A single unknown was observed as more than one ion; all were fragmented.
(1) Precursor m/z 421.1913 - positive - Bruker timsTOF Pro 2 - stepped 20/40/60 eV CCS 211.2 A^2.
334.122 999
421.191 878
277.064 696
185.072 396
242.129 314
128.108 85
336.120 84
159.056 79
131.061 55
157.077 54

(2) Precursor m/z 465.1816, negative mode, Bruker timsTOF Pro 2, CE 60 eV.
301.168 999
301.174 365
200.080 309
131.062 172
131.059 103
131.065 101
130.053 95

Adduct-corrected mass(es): 420.1840 from 421.1913 as [M+H]+, 420.1834 from 465.1816 as [M+HCOO]-.
FORMULA: C20H28N4O4S
FRAGMENTS: from the [M+HCOO]- precursor, 301.168 C16H21N4O2-, 131.062 C8H7N2-, 130.053 C8H6N2-
SMILES: Cc1nc2cc(C(=O)NC(C)CN3CCOCC3)ccc2n1C1CCS(=O)(=O)C1
